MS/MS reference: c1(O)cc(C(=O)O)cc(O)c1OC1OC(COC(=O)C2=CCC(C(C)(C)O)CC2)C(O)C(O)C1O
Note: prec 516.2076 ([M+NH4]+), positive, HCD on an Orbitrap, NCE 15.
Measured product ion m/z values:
# low abundance (<5%)
81.0698
# less abundant (5-30%)
149.0961 293.1386
# abundant (>30%)
167.1067 311.1488 329.1592
